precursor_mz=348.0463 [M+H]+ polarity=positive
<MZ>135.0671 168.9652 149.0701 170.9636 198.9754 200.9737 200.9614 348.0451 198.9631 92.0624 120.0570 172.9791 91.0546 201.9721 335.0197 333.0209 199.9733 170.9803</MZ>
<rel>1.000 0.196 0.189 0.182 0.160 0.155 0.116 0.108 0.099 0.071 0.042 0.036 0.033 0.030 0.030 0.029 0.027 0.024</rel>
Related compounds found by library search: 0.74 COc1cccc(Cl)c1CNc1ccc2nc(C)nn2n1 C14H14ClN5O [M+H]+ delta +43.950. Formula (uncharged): C14H14BrN5O. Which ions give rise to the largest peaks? 198.9754 C8H8BrO+, 168.9652 C7H6Br+, 135.0671 C6H7N4+. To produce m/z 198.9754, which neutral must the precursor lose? C6H7N5. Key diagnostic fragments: 91.0546 = benzyl/tropylium. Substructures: methoxy; benzene ring; aryl bromide. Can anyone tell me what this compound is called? N-[(5-bromo-2-methoxyphenyl)methyl]-3-methyl-[1,2,4]triazolo[4,3-b]pyridazin-6-amine. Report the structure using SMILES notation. COc1ccc(Br)cc1CNc1ccc2nnc(C)n2n1. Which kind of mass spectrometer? Bruker timsTOF Pro 2. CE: 40 eV. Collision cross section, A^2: 172.6.
